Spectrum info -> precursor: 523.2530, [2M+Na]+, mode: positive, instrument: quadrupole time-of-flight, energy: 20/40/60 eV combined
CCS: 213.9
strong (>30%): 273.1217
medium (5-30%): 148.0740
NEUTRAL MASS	250.1317
FORMULA	C13H18N2O3
SMILES	O=C(O)C(C)CN(C(=O)c1cccn1C)C1CC1
